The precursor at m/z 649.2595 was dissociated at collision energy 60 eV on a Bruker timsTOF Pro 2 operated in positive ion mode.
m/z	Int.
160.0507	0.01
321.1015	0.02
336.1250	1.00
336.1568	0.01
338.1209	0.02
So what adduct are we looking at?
[2M+Na]+
What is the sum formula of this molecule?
C15H23NO4S
Can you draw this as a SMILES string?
COc1cc(S(=O)(=O)N2CCCC(C)C2)c(OC)cc1C
